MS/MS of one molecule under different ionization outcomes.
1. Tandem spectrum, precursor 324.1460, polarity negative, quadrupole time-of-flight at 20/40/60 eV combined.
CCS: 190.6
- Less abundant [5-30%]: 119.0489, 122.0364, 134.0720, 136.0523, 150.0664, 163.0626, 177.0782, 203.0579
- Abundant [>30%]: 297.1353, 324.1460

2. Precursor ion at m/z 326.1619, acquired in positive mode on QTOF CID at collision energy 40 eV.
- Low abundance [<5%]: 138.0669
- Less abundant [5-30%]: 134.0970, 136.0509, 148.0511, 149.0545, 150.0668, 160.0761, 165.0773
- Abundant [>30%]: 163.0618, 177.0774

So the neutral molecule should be 325.1533 from 324.1460 as [M-H]-, 325.1546 from 326.1619 as [M+H]+.
{"formula": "C17H19N5O2", "fragments": "from the [M-H]- precursor, 177.0782 C8H9N4O-, 163.0626 C7H7N4O-, 136.0523 C6H6N3O-, 122.0364 C5H4N3O-, 119.0489 C8H7O-", "smiles": "Cc1cccc(NC(=O)CN(C)c2ncnc3onc(C)c23)c1C"}
